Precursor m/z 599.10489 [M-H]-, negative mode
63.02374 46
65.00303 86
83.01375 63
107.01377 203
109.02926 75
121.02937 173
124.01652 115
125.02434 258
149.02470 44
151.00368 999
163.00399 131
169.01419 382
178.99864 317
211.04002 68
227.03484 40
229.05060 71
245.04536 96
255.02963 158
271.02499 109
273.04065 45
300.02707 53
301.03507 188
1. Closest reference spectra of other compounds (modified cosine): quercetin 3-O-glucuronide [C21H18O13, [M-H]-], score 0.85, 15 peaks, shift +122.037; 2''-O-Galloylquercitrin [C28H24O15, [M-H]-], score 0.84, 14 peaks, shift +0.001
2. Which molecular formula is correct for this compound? C28H24O15
3. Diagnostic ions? 169.01419 = gallate; 151.00368 = flavonoid A-ring RDA ion (1,3A-)
4. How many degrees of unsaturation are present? 17
5. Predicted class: Phenylpropanoids and polyketides > Flavonoids > Flavonoid glycosides
6. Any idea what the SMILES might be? c12cc(O)cc(O)c1c(=O)c(OC1OC(C)C(O)C(OC(=O)c3cc(O)c(O)c(O)c3)C1O)c(-c1ccc(O)c(O)c1)o2
7. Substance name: 3''-Galloylquercitrin
8. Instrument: Orbitrap ID-X
9. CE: 60% (normalized)
